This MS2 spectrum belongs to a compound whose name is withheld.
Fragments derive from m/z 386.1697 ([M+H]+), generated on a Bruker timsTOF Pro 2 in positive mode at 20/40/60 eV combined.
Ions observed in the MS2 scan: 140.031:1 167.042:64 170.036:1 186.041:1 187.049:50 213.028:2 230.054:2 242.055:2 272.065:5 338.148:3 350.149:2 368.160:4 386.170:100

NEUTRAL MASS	385.1613
PRECURSOR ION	C18H23F3N3O3+
FORMULA	C18H22F3N3O3
SMILES	O=C(NC(CO)C(O)C1CCCCC1)c1c(C(F)(F)F)nc2ccccn12
